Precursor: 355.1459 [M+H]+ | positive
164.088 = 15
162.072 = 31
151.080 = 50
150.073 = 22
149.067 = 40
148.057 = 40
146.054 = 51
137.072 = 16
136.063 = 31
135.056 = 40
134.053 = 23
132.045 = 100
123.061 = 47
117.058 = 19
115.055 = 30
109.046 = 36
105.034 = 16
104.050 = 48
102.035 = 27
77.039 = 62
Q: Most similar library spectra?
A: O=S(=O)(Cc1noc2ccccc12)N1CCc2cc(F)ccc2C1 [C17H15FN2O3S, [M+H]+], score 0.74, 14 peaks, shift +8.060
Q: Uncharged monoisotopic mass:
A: 354.1380
Q: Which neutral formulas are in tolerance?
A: C20H19FN2O3 (+1.8 ppm), C13H27N2O5PS (+2.2 ppm), C14H28Cl2N4S (-7.2 ppm), C17H23FN2O3S (-7.7 ppm); 79 CHNOPSFCl formulas within 10 ppm
Q: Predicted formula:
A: C20H19FN2O3
Q: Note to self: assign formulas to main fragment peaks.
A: 162.072 C10H9FN+, 151.080 C9H10FN+, 150.073 C9H9FN+, 148.057 C9H7FN+, 146.054 C10H7F+, 134.053 C9H7F+, 123.061 C8H8F+, 109.046 C7H6F+
Q: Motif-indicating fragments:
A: 109.046 = fluorobenzyl
Q: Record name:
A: 2-(1,2-benzoxazol-3-yl)-1-[2-(4-fluoro-3-methylphenyl)morpholin-4-yl]ethan-1-one
Q: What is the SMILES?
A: c1ccc2c(CC(=O)N3CCOC(c4ccc(F)c(C)c4)C3)noc2c1
Q: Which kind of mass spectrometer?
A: Bruker timsTOF Pro 2
Q: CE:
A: 60 eV
Q: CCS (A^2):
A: 186.7
